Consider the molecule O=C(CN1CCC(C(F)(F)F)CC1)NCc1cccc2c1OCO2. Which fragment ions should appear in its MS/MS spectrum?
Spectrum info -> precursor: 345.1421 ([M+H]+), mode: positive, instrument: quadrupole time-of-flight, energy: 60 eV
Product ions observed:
mz,intensity
77.020,3
77.039,9
79.055,5
97.045,9
103.036,6
105.034,3
117.051,2
123.042,2
135.045,14
166.084,100
